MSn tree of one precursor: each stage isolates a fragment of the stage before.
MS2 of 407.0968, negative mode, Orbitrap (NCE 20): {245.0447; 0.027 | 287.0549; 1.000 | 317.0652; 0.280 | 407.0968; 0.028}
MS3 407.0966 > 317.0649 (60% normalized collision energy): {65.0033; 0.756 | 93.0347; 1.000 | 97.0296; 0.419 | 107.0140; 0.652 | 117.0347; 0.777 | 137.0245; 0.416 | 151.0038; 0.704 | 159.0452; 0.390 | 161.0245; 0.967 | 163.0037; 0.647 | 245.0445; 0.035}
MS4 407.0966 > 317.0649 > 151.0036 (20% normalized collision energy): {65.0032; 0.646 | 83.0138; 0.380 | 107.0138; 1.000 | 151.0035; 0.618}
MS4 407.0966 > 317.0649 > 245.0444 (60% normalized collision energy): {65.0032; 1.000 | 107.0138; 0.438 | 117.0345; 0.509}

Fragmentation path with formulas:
C19H19O10- -(C3H6O3)-> C16H13O7- -(C9H10O3)-> C7H3O4-
C19H19O10- -(C3H6O3)-> C16H13O7- -(C3H4O2)-> C13H9O5-
- Ionized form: [M-H]-
- Which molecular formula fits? C19H20O10
- Any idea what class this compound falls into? Organic oxygen compounds > Organooxygen compounds > Carbohydrates and carbohydrate conjugates
- How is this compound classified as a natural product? Polyketides; Phloroglucinols; Acyl phloroglucinols
- Annotated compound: Iriflophenone 3-C-glucoside
- SMILES: Oc1c(C(=O)c2ccc(O)cc2)c(O)cc(O)c1C1OC(CO)C(O)C(O)C1O
- Has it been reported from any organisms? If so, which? Aquilaria sinensis
